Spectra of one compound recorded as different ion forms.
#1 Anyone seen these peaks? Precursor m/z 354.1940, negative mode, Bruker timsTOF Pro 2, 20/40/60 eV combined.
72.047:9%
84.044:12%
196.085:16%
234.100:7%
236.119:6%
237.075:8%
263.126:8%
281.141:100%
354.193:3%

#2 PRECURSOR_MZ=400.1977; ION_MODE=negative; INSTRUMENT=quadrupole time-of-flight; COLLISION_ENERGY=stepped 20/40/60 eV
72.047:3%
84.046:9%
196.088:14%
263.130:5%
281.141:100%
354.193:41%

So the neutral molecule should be 355.2013 from 354.1940 as [M-H]-, 355.1995 from 400.1977 as [M+HCOO]-.
FORMULA	C19H25N5O2
FRAGMENTS	from the [M-H]- precursor, 281.141 C16H17N4O-; 236.119 C15H14N3-; 84.044 C4H6NO-; 72.047 C3H6NO-
SMILES	CNC(=O)CC1(O)CCCN(c2nc(-c3ccncc3)nc(C)c2C)C1
NAME	2-{1-[5,6-dimethyl-2-(pyridin-4-yl)pyrimidin-4-yl]-3-hydroxypiperidin-3-yl}-N-methylacetamide
